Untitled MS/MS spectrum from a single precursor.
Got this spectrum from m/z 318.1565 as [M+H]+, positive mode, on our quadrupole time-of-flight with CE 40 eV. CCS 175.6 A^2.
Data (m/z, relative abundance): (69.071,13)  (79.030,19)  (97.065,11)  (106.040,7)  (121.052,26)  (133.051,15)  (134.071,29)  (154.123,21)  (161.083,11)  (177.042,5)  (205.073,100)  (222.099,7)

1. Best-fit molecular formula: C15H19N5O3
2. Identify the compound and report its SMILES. O=C(NCCCn1c(-c2ncccn2)noc1=O)C1CCCC1
